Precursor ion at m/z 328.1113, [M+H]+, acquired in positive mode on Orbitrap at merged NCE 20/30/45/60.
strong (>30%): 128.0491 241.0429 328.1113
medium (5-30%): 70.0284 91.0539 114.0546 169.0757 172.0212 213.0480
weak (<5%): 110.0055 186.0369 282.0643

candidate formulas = C17H17N3O2S (-0.4 ppm), C25H13N (-2.4 ppm), C19H18ClNO2 (+4.3 ppm), C10H14FN9OS (+4.3 ppm), C18H18NO3P (+4.9 ppm); 29 CHNOPSFCl formulas within 5 ppm
formula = C17H17N3O2S
neutral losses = C4H9NO (morpholine) to 241.0429
groups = amide, benzene ring, morpholine, thiophene, pyrazole
smiles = Cc1nn(-c2ccccc2)c2sc(C(=O)N3CCOCC3)cc12
